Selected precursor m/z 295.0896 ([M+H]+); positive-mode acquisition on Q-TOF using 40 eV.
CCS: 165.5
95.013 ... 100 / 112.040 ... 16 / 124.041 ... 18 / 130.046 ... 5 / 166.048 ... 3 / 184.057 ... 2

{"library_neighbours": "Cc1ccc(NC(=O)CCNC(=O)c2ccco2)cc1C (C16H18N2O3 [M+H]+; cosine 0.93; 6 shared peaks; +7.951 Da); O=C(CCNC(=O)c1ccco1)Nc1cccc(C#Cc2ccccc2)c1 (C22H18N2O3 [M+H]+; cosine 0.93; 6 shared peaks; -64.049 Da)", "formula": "C14H12F2N2O3", "smiles": "O=C(CCNC(=O)c1ccco1)Nc1ccc(F)c(F)c1"}
